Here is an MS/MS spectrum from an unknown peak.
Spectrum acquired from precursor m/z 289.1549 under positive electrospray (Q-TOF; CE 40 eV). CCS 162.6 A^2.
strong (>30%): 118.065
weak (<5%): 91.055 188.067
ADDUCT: [M+H]+
FORMULA: C16H20N2O3
SMILES: CC(=O)N1c2ccccc2CC1C(=O)N1CCOC(C)C1
NAME: 1-[(2S)-2-(2-methylmorpholine-4-carbonyl)-2,3-dihydro-1H-indol-1-yl]ethan-1-one
